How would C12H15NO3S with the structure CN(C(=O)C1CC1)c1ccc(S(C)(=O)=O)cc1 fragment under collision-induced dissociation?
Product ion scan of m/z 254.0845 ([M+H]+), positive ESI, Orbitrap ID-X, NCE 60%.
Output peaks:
147.068(100.0) <C9H9NO+>|69.033(95.2) <C4H5O+>
107.073(59.5) <C7H9N+>|122.060(52.3)
105.057(47.4) <C7H7N+>|146.060(35.2) <C9H8NO+>
118.065(34.2) <C8H8N+>|106.065(32.1) <C7H8N+>
